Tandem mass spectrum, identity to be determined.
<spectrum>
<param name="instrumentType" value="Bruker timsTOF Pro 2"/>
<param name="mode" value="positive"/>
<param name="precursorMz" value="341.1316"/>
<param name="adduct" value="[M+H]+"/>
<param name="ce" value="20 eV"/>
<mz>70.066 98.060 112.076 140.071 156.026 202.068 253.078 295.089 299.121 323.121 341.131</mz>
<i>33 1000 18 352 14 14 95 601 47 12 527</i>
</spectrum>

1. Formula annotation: C16H18F2N2O4
2. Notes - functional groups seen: ester; amide; benzene ring; pyrrolidine; aryl fluoride
3. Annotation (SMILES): CCOC(=O)c1cc(F)c(F)cc1NC(=O)C1CCN(C(C)=O)C1
4. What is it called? ethyl 2-(1-acetylpyrrolidine-3-amido)-4,5-difluorobenzoate
